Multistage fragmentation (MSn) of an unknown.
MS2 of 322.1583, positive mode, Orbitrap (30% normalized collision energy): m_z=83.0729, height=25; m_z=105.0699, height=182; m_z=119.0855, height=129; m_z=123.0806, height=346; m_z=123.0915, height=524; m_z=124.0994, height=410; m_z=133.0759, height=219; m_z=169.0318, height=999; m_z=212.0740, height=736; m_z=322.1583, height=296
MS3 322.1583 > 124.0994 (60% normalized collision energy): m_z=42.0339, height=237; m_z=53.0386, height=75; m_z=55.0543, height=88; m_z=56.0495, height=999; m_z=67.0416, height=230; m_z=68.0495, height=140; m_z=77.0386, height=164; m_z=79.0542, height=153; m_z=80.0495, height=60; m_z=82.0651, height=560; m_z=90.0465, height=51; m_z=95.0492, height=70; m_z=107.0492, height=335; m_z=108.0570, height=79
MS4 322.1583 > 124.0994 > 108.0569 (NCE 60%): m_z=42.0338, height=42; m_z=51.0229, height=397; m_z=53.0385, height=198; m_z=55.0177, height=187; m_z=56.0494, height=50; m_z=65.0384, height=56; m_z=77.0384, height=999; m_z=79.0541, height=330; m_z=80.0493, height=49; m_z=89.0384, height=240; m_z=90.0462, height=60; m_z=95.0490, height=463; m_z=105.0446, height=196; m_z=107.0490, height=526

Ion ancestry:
C16H24N3O2S+ -(C9H12NO2S)-> C7H12N2+
What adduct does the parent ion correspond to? [M+H]+
Anyone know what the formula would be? C16H23N3O2S
Give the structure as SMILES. Cc1ccc(C)c(S(=O)(=O)N(C)Cc2c(C)nn(C)c2C)c1
